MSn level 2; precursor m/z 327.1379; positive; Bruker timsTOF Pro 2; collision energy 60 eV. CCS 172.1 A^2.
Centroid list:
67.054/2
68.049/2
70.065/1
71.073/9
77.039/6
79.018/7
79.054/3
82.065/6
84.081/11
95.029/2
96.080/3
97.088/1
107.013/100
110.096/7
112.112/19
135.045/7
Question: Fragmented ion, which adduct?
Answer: [M+H]+
Question: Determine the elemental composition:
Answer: C15H22N2O4S
Question: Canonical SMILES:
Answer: CN(C)C1CCCC1NS(=O)(=O)c1cccc2c1OCCO2
Question: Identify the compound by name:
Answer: N-[(1S,2S)-2-(dimethylamino)cyclopentyl]-2,3-dihydro-1,4-benzodioxine-5-sulfonamide
